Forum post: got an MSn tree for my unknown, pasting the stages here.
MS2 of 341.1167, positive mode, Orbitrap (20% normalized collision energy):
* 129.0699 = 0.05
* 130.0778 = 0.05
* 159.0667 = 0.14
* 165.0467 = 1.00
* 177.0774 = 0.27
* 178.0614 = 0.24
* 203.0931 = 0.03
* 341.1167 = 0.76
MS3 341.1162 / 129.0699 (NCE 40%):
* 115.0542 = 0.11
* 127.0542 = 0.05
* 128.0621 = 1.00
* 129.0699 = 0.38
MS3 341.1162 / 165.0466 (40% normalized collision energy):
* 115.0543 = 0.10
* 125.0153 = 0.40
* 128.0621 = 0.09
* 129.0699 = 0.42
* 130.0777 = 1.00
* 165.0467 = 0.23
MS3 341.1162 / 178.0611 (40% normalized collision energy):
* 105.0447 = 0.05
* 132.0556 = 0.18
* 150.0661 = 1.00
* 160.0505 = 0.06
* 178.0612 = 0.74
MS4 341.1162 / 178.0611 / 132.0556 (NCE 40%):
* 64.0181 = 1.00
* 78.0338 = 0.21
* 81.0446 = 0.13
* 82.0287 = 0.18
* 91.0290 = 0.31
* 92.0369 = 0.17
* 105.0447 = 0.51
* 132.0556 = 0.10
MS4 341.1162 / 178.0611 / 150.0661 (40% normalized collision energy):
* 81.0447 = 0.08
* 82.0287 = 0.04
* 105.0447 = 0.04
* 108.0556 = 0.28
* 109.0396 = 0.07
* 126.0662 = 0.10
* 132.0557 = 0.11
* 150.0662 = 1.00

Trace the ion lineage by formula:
C18H18ClN4O+, minus C8H9ClN4O gives C10H9+
C18H18ClN4O+, minus C8H8N4O gives C10H10Cl+
{"adduct": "[M+H]+", "formula": "C18H17ClN4O", "name": "2-methyl-N-[(1r,3r)-3-(4-chlorophenyl)cyclobutyl]-3H-imidazo[4,5-b]pyridine-7-carboxamide", "smiles": "Cc1nc2nccc(C(=O)NC3CC(c4ccc(Cl)cc4)C3)c2[nH]1"}
